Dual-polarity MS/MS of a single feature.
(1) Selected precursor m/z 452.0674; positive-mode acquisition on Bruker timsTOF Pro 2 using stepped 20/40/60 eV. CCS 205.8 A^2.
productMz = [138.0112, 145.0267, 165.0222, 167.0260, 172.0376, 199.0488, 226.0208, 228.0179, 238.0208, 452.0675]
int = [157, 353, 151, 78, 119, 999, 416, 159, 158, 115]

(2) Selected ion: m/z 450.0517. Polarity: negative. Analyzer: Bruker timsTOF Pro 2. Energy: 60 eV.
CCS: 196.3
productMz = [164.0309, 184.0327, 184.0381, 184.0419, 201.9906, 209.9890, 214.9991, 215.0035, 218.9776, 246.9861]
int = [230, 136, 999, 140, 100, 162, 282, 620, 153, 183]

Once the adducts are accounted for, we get 451.0601 from 452.0674 as [M+H]+; 451.0590 from 450.0517 as [M-H]-.
- What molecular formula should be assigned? C18H13ClF3N7S
- Assign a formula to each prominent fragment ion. from the [M+H]+ precursor, 145.0267 C7H4F3+
- Structure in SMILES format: c1(C(F)(F)F)ccc(-n2nnnc2CSc2nnc(-c3ccccc3Cl)n2C)cc1
